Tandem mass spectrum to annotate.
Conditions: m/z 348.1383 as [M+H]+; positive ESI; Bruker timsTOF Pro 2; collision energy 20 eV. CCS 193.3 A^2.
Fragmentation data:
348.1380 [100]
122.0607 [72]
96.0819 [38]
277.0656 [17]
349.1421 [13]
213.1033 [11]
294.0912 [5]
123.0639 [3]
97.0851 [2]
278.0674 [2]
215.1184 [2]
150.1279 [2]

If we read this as [M+H]+, the neutral should be 348.1383 - 1.0073 = 347.1310 Da.
71 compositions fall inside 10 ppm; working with C17H21N3O3S (+1.9 ppm; RDBE 9).
Interpreting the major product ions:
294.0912 C13H16N3O3S+, loss of C4H6
277.0656 C13H13N2O3S+, loss of C4H9N
213.1033 C13H13N2O+, loss of C4H9NO2S
122.0607 C7H8NO+, loss of C10H14N2O2S
96.0819 C6H10N+, loss of C11H12N2O3S
Substructures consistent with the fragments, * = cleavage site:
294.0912 *NS(=O)(=O)c1ccc(NC(=O)c2ccc(C)n2C)cc1
277.0656 *S(=O)(=O)c1ccc(NC(=O)c2ccc(C)n2C)cc1
213.1033 *c1ccc(NC(=O)c2ccc(C)n2C)cc1
122.0607 *C(=O)c1ccc(C)n1C
Everything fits C(=O)(Nc1ccc(S(=O)(=O)NCC2CC2)cc1)c1ccc(C)n1C, a C17H21N3O3S molecule.
